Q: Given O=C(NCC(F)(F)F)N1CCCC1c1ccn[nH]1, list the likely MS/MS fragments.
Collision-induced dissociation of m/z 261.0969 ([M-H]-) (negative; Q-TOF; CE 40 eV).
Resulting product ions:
67.031 83
92.025 34 C4H2N3-
108.057 75
134.072 78 C7H8N3-
136.088 999 C7H10N3-
